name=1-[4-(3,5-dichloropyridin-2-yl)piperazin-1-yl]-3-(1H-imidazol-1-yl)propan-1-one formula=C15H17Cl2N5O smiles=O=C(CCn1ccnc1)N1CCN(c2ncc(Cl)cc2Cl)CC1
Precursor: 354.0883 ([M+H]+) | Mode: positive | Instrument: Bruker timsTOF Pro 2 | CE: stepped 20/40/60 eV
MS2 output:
**+++ (over 30%)** 188.9985 [C7H7Cl2N2+],215.0143 [C9H9Cl2N2+],216.0099 [C8H8Cl2N3+],286.0516 [C12H14Cl2N3O+],354.0892 [C15H18Cl2N5O+]
**++ (5 to 30%)** 145.9562 [C5H2Cl2N+],186.9831 [C7H5Cl2N2+],258.0203 [C10H10Cl2N3O+]
CCS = 185.3
